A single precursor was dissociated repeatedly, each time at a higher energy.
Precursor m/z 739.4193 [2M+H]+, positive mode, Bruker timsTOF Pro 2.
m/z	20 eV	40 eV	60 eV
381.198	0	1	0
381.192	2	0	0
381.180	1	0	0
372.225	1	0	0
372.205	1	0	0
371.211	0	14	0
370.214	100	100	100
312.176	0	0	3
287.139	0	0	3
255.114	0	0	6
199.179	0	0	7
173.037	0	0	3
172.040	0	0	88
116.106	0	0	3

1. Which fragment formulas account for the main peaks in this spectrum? 370.214 C21H28N3O3+, 172.040 C10H6NO2+
2. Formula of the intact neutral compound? C21H27N3O3
3. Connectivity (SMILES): CC1CN(C2CCN(C(=O)c3cccc4ccc(O)nc34)CC2)CC(C)O1
